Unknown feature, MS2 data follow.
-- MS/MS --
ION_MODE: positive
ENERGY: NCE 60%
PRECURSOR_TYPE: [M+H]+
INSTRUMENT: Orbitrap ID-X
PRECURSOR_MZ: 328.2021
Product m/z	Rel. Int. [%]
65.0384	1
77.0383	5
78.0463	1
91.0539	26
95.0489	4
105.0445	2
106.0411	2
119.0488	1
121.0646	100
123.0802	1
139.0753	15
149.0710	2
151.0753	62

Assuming [M+H]+, what neutral mass results? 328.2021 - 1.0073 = 327.1948 Da.
Got 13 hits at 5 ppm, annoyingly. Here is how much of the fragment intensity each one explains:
C19H25N3O2 +0.4 ppm, 100%
C13H31Cl2N5 -2.5 ppm, 46%
C16H26FN3O3 -3.0 ppm, 100%
C14H26ClN7 +3.1 ppm, 62%
C17H30NO3P -4.6 ppm, 98%
Coverage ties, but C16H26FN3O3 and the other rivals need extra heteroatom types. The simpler C19H25N3O2 is right (+0.4 ppm; RDBE 9).
Assigned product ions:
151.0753 C9H11O2+, loss of C10H15N3
139.0753 C8H11O2+, loss of C11H15N3
121.0646 C8H9O+, loss of C11H17N3O; methoxybenzyl
95.0489 C6H7O+, loss of C13H19N3O
91.0539 C7H7+, loss of C12H19N3O2; benzyl/tropylium
77.0383 C6H5+, loss of C13H21N3O2; phenyl
Pieces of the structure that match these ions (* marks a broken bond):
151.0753 *Cc1ccc(OC)cc1OC
139.0753 *c1ccc(OC)cc1OC
Output: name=1-(2,4-dimethoxybenzyl)-4-(pyridin-4-ylmethyl)piperazine; formula=C19H25N3O2; smiles=COc1ccc(CN2CCN(Cc3ccncc3)CC2)c(OC)c1
